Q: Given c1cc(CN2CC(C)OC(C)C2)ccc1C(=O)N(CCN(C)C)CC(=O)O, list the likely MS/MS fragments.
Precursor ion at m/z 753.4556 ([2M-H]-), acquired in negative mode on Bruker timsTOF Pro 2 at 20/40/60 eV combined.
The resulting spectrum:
INTENSE (> 30 %)	376.2241
MODERATE (5–30 %)	261.1650 314.2274
FAINT (≤ 5 %)	146.0622
